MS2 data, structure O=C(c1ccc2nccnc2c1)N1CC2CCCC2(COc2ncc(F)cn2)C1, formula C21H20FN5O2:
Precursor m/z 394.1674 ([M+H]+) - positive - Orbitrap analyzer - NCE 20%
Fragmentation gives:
107.0853 57 C8H11+
115.0300 49 C4H4FN2O+
157.0394 572 C9H5N2O+
280.1443 999 C17H18N3O+
394.1666 243 C21H21FN5O2+
